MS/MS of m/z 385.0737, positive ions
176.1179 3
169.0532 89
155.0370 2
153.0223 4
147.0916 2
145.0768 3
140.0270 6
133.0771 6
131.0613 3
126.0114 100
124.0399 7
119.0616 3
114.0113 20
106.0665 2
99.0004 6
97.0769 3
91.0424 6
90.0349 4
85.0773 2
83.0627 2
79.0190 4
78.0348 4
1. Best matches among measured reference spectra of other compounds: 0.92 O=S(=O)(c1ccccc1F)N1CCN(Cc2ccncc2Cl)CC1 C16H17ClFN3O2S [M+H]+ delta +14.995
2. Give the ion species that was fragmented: [M+H]+
3. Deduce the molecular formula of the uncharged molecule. C15H17ClN4O4S
4. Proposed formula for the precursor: C15H18ClN4O4S+
5. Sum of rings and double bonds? 9
6. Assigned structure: NC(=O)c1ccc(S(=O)(=O)N2CCN(Cc3ccncc3Cl)CC2)o1
7. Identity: 5-({4-[(3-chloropyridin-4-yl)methyl]piperazin-1-yl}sulfonyl)furan-2-carboxamide
8. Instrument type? Bruker timsTOF Pro 2
9. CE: 60 eV
10. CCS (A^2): 181.5
